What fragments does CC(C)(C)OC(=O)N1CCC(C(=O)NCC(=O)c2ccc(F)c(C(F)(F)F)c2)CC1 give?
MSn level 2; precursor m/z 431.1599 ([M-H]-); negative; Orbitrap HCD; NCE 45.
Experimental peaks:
strong (>30%): 163.0168 167.0817 220.0380 331.1064
medium (5-30%): 41.9980 207.0061 218.0224 267.1338 303.1113 304.0956 313.0958
weak (<5%): 180.0257
